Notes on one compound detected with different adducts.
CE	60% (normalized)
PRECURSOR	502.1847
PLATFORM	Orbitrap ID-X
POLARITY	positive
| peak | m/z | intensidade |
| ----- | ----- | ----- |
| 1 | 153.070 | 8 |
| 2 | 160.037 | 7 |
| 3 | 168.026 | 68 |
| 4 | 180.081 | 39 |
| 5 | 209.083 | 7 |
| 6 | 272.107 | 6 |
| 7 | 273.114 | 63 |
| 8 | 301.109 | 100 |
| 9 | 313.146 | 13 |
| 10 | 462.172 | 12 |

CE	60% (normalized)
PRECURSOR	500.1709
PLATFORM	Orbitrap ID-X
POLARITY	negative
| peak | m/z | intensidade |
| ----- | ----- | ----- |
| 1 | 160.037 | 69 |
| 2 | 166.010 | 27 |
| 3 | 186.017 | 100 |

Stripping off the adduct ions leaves 501.1774 from 502.1847 as [M+H]+; 501.1782 from 500.1709 as [M-H]-.
- Proposed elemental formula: C28H22F3N5O
- Fragment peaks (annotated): from the [M-H]- precursor, 166.010 C8H2F2NO-; 160.037 C7H5F3N-
- Annotation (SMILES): Cc1ccc(C(=O)Nc2cccc(C(F)(F)F)c2)cc1-c1ccc2c(-c3cnn(C4CC4)c3)n[nH]c2c1
- Name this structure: FGFR1/DDR2 inhibitor 1
